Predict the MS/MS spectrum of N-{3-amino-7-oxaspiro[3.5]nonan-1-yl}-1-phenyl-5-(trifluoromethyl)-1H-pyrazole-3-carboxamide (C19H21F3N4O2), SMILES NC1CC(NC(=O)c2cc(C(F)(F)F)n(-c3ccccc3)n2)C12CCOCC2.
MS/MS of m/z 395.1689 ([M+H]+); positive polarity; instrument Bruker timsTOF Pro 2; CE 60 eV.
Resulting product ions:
239.043 / 1.00 = C11H6F3N2O+; 142.053 / 0.23 = C9H6N2+; 77.039 / 0.17 = C6H5+; 219.037 / 0.15 = C11H5F2N2O+; 191.042 / 0.11 = C10H5F2N2+; 105.070 / 0.08 = C8H9+; 184.037 / 0.07; 91.054 / 0.06 = C7H7+; 93.070 / 0.06 = C7H9+; 79.054 / 0.06 = C6H7+; 95.085 / 0.04 = C7H11+; 67.054 / 0.03 = C5H7+; 116.049 / 0.03; 123.081 / 0.02 = C8H11O+; 164.030 / 0.02; 94.067 / 0.02; 103.054 / 0.02 = C8H7+; 122.096 / 0.02 = C8H12N+; 96.082 / 0.02 = C6H10N+
